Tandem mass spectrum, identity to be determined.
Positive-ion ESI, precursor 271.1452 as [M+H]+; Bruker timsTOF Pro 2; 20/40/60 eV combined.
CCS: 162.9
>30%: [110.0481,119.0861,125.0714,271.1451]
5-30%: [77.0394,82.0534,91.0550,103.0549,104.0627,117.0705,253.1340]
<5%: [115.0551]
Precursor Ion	C16H19N2O2+
Neutral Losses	H2O (water) to 253.1340
Formula	C16H18N2O2
Groups	amide, methoxy, benzene ring, pyridine
Name	N-(3-methoxypyridin-2-yl)-2-(3-methylphenyl)propanamide
Smiles	COc1cccnc1NC(=O)C(C)c1cccc(C)c1
